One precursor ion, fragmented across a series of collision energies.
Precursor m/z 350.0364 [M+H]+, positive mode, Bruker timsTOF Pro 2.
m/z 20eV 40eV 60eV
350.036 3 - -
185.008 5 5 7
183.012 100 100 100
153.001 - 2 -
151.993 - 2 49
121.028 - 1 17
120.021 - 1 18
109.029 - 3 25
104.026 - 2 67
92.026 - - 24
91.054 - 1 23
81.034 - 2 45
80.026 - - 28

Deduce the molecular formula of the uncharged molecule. C15H12ClN3O3S
Structural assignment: CS(=O)(=O)c1ccccc1C(=O)Nc1nc2c(Cl)cccc2[nH]1
